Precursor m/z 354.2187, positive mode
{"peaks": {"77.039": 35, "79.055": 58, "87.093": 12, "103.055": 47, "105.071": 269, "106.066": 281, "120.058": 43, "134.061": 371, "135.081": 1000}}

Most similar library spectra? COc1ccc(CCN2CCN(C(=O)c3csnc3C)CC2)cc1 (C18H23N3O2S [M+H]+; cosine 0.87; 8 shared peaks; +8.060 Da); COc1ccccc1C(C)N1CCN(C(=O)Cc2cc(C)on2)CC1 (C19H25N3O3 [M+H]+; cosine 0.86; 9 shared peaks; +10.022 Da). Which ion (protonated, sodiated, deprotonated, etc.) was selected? [M+H]+. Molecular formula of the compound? C21H27N3O2. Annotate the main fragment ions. 135.081 C9H11O+; 134.061 C8H8NO+; 106.066 C7H8N+; 105.071 C8H9+; 79.055 C6H7+. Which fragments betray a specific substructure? 77.039 = phenyl. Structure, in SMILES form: COc1ccccc1C(C)N1CCN(C(=O)c2cc[nH]c2C2CC2)CC1. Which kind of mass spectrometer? Bruker timsTOF Pro 2. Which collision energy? 40 eV. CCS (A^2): 189.8.
